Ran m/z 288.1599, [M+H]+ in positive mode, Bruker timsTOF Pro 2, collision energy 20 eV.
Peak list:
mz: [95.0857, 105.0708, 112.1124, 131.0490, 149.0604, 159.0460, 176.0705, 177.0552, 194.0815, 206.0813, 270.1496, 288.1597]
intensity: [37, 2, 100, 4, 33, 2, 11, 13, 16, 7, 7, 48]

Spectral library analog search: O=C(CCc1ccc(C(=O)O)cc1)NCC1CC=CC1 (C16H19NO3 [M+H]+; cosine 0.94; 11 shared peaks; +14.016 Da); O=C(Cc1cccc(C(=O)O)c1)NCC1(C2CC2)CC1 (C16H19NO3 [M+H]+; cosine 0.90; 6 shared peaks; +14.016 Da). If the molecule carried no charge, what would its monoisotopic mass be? 287.1521. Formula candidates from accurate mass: C10H21N7OS (-0.7 ppm), C17H21NO3 (+1.7 ppm), C11H23F2NO5 (-6.3 ppm); 15 CHNOPSFCl formulas within 10 ppm. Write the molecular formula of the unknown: C17H21NO3. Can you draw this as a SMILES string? O=C(CCc1ccc(C(=O)O)cc1)NCC1CC=CCC1.
